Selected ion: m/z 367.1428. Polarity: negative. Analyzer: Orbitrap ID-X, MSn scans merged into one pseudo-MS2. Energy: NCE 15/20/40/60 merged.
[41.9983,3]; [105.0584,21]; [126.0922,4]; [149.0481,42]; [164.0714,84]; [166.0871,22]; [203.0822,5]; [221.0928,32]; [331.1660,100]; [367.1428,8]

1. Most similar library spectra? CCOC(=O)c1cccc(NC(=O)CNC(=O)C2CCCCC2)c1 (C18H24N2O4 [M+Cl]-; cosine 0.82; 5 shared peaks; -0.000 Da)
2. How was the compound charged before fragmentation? [M+Cl]-
3. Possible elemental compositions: C18H24N2O4 (-0.6 ppm), C9H26FN6O4P (-1.0 ppm), C13H24F4N2O3 (+3.3 ppm); 20 CHNOPSFCl formulas within 5 ppm
4. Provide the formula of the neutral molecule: C18H24N2O4
5. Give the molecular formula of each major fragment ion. 331.1660 C18H23N2O4-; 221.0928 C11H13N2O3-; 203.0822 C11H11N2O2-; 166.0871 C9H12NO2-; 164.0714 C9H10NO2-; 126.0922 C7H12NO-; 105.0584 C7H7N-; 41.9983 CNO-
6. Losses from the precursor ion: ClH (hydrogen chloride) to 331.1660
7. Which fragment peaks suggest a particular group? 41.9983 = cyanate
8. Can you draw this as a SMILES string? COC(=O)c1ccc(NC(=O)CNC(=O)C2CCCCC2)c(C)c1
